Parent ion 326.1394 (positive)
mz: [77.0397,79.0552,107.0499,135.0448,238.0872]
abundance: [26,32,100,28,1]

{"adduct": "[M+H]+", "neutral_mass": "325.1314", "formula": "C19H19NO4", "smiles": "c12ccccc1N(C(=O)c1ccoc1C1CC1)CCC2C(=O)OC", "instrument": "Bruker timsTOF Pro 2", "collision_energy": "40 eV", "ccs": "171.6"}
